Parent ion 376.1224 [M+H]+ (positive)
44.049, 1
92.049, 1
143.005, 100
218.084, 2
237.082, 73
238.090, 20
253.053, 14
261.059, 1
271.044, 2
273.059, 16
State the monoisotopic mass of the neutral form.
375.1150
What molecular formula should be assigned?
C19H19ClFN3O2
What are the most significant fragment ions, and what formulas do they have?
273.059 C15H11ClFN2+; 253.053 C15H10ClN2+; 238.090 C15H11FN2+; 237.082 C15H10FN2+; 143.005 C7H5ClF+
Give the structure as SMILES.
CCOC(=O)N(C)Cc1nc2ccccc2n1Cc1c(F)cccc1Cl
Instrument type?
Orbitrap ID-X
CE:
60% (normalized)
